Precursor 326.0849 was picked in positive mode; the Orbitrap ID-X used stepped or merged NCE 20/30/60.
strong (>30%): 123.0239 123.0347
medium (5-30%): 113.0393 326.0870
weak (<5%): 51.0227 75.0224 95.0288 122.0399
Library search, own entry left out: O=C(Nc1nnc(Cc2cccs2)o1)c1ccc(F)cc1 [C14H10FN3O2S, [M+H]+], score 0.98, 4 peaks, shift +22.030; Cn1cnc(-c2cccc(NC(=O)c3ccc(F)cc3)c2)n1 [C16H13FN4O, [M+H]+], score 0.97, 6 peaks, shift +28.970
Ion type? [M+H]+
Formula: C16H9F2N5O
Precursor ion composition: C16H10F2N5O+
Functional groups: benzene ring, aryl fluoride
Structure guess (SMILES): Fc1ccc(-c2nc(-c3cn(-c4ccc(F)cc4)nn3)no2)cc1
Name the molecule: 5-(4-fluorophenyl)-3-[1-(4-fluorophenyl)-1H-1,2,3-triazol-4-yl]-1,2,4-oxadiazole
